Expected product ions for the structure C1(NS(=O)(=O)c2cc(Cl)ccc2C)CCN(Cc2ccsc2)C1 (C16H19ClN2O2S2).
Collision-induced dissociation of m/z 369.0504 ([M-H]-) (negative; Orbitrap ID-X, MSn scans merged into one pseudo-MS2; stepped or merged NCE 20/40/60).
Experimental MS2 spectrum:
| 63.9618 | 23 | = O2S-
| 64.9696 | 15 | = HO2S-
| 125.0161 | 44 | = C7H6Cl-
| 140.0271 | 4 |
| 188.9776 | 28 | = C7H6ClO2S-
| 203.9882 | 5 | = C7H7ClNO2S-
| 369.0503 | 100 | = C16H18ClN2O2S2-
